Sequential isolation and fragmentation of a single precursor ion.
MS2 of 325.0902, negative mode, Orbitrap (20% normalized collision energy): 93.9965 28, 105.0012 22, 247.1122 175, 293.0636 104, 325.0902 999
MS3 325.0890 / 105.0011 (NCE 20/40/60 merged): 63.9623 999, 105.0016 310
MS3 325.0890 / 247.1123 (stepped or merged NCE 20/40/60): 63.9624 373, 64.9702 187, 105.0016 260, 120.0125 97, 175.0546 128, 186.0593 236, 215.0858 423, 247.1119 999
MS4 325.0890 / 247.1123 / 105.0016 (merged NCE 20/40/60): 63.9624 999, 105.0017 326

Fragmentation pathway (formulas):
C11H21N2O5S2-, minus C8H16N2O3S gives C3H5O2S-
C11H21N2O5S2-, minus CH2O2S gives C10H19N2O3S-, minus C7H14N2O gives C3H5O2S-
Question: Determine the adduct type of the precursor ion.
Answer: [M-H]-
Question: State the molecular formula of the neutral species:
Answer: C11H22N2O5S2
Question: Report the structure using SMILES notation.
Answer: COC1(CNS(=O)(=O)C2CC2)CCN(S(C)(=O)=O)CC1
